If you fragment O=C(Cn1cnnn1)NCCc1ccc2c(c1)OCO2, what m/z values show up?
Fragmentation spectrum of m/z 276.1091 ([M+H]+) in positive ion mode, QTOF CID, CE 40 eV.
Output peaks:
91.054 / 100 (C7H7+)
149.061 / 65 (C9H9O2+)
119.050 / 54 (C8H7O+)
135.045 / 14 (C8H7O2+)
103.051 / 11
77.039 / 10 (C6H5+)
134.060 / 9 (C8H8NO+)
135.065 / 7
Ion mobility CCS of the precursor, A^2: 157.3
